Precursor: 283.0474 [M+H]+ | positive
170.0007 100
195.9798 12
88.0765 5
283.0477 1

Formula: C8H9F3N4O2S. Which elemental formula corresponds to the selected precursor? C8H10F3N4O2S+. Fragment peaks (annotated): 195.9798 C4HF3N3OS+, 88.0765 C4H10NO+. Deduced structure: O=C(Nc1nnc(C(F)(F)F)s1)NC1CC(O)C1. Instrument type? Bruker timsTOF Pro 2. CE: 20 eV. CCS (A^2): 153.7.
